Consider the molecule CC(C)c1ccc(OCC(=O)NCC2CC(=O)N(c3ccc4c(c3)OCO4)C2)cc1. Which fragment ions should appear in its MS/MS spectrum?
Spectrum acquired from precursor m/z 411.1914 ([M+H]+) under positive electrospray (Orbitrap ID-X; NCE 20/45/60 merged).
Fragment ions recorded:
411.1911  100 | 393.1806  9 | 258.1000  13 | 218.0812  17 | 204.0654  12 | 149.0959  17 | 138.0547  14 | 107.0488  13
